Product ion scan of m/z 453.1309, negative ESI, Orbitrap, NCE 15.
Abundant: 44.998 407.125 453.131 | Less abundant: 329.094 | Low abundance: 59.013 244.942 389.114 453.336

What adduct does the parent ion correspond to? [M+HCOO]-
Candidate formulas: C15H26ClN4O5P (-0.6 ppm), C12H21FN8O5S (-3.1 ppm), C21H25ClO6 (-3.1 ppm), C17H29ClN2O3S2 (+4.6 ppm); 96 CHNOPSFCl formulas within 5 ppm
Composition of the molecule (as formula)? C21H25ClO6
What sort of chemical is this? Carbohydrates and carbohydrate conjugates
Annotation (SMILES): CCOc1ccc(Cc2cc(C3OC(CO)C(O)C(O)C3O)ccc2Cl)cc1
Which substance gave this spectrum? Dapagliflozin
